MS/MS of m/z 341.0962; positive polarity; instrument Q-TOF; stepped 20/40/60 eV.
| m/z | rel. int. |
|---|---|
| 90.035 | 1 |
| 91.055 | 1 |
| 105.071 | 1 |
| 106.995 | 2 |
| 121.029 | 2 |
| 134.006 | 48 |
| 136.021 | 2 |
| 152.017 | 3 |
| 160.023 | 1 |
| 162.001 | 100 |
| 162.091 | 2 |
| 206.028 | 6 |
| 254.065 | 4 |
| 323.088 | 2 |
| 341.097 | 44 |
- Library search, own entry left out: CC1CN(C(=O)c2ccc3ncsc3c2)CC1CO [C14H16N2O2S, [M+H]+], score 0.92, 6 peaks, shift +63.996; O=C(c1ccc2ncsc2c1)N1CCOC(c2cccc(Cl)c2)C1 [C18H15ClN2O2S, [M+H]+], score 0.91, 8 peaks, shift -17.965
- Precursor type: [M+H]+
- What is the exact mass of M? 340.0882
- Molecular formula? C18H16N2O3S
- Write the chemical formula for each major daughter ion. 206.028 C10H8NO2S+, 162.001 C8H4NOS+, 134.006 C7H4NS+
- Any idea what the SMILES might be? O=C(c1ccc2ncsc2c1)N1CCOC(c2cccc(O)c2)C1
